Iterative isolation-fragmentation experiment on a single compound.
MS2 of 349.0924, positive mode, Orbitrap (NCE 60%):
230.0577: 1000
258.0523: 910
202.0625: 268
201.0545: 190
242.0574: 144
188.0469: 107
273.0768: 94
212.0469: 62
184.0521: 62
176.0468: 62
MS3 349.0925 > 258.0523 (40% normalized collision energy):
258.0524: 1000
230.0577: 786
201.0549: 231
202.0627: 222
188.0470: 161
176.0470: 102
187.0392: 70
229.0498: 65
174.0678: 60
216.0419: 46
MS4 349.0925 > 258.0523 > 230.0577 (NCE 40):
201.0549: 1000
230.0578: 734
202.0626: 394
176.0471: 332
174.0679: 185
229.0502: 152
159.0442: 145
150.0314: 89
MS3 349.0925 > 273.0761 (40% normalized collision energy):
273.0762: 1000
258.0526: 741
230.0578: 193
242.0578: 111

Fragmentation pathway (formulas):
C17H17O8+ -(C3H7O3)-> C14H10O5+ -(CO)-> C13H10O4+
C17H17O8+ -(C2H4O3)-> C15H13O5+
adduct: [M+H]+
formula: C17H16O8
smiles: COC(=O)c1c(O)cc(C)cc1Oc1c(OC)cc(O)cc1C(=O)O
